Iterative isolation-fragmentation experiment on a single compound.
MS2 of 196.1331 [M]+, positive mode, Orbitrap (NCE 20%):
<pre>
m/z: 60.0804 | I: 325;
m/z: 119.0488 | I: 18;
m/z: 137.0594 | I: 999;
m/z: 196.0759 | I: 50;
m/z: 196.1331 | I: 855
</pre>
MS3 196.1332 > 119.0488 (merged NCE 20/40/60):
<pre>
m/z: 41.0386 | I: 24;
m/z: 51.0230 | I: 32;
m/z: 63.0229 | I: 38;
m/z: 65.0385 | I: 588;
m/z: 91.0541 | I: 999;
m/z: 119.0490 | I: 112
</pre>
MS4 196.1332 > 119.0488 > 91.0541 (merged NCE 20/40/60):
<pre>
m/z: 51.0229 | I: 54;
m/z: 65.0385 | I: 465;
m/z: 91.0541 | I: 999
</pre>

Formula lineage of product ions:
C11H18NO2+ -(C3H11NO)-> C8H7O+ -(CO)-> C7H7+
formula	C11H18NO2+
class	Phenols
smiles	C[N+](C)(C)CCc1ccc(O)c(O)c1
name	Coryneine
